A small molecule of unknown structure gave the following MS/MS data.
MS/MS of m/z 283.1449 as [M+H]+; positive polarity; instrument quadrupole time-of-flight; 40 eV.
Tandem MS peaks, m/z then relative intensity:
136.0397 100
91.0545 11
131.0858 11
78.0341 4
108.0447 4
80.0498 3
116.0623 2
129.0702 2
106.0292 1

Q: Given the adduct [M+H]+, what is the neutral mass? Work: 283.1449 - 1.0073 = 282.1376 Da.
Candidates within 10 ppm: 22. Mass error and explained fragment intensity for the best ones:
C14H19FN2O3 -1.2 ppm, 100%
C17H18N2O2 +2.8 ppm, 100%
C14H22N2O2S -9.1 ppm, 100%
Parsimony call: C17H18N2O2 (+2.8 ppm, RDBE 10) beats C14H19FN2O3, which covers the fragments equally but needs more heteroatom kinds.
Assigned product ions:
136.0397 C7H6NO2+, loss of C10H13N
131.0858 C10H11+, loss of C7H8N2O2
108.0447 C6H6NO+, loss of C11H13NO
91.0545 C7H7+, loss of C10H12N2O2; benzyl/tropylium
78.0341 C5H4N+, loss of C12H15NO2
Cleavage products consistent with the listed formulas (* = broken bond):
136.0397 *C(=O)c1cccn(C)c1=O
131.0858 *CC1CC1c1ccccc1
108.0447 *c1cccn(C)c1=O
91.0545 *C(*)c1ccccc1
Best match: 1-methyl-2-oxo-N-{[(1S,2S)-2-phenylcyclopropyl]methyl}-1,2-dihydropyridine-3-carboxamide (C17H18N2O2), SMILES Cn1cccc(C(=O)NCC2CC2c2ccccc2)c1=O
